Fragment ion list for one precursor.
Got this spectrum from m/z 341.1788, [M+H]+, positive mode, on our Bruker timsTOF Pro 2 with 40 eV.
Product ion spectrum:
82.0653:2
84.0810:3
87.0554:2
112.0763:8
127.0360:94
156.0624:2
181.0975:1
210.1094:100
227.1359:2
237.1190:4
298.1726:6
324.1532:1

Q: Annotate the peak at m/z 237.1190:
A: C13H15F2N2+
Q: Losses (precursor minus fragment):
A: CHNO (isocyanic acid) to 298.1726
Q: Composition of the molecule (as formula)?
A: C16H22F2N4O2
Q: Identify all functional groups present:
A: amide; tertiary amine; urea; benzene ring; piperidine; aryl fluoride
Q: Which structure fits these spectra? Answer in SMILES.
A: N(C(=O)C(C)NC(N)=O)C1CCCN(Cc2c(F)cccc2F)C1
